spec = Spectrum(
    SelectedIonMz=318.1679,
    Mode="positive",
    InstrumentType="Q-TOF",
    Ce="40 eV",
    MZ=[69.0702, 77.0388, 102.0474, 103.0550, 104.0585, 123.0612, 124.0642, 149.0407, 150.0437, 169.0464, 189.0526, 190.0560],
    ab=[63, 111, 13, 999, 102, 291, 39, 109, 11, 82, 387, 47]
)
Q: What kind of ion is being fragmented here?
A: [M+H]+
Q: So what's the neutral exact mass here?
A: 317.1603
Q: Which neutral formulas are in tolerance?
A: C16H22F3NO2 (+1.1 ppm), C19H24FNS (-2.3 ppm), C12H24N5O3P (-3.3 ppm), C11H23ClF3N5 (+3.8 ppm), C9H25FN5O4P (-6.9 ppm); 29 CHNOPSFCl formulas within 10 ppm
Q: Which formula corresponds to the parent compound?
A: C16H22F3NO2
Q: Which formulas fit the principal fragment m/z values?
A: 189.0526 C9H8F3O+; 169.0464 C9H7F2O+; 77.0388 C6H5+; 69.0702 C5H9+
Q: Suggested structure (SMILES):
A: CC1CC(NC(C)c2ccccc2OC(F)(F)F)CC(C)O1
